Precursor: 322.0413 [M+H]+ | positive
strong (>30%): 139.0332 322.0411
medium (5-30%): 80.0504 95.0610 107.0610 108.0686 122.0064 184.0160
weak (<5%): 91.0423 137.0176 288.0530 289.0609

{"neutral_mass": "321.0330", "formula": "C10H10F3N5S2", "smiles": "Nc1cccc(CSc2nnc(NCC(F)(F)F)s2)n1", "instrument": "Bruker timsTOF Pro 2", "collision_energy": "20/40/60 eV combined", "ccs": "166.6"}
